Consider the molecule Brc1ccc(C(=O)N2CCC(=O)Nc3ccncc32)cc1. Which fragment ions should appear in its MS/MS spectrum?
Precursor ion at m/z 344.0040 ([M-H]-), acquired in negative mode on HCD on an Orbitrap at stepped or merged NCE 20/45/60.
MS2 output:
- 344.0035: 100 (C15H11BrN3O2-)
- 78.9185: 42 (Br-)
- 271.9828: 38 (C12H7BrN3-)
- 301.9931: 17 (C13H9BrN3O-)
- 41.9982: 15 (CNO-)
- 272.9666: 14 (C12H6BrN2O-)
- 315.9723: 10 (C13H7BrN3O2-)
- 118.0409: 7 (C6H4N3-)
- 134.0357: 6 (C6H4N3O-)
- 133.0278: 4 (C6H3N3O-)
- 289.9932: 2 (C12H9BrN3O-)
- 198.9397: 2
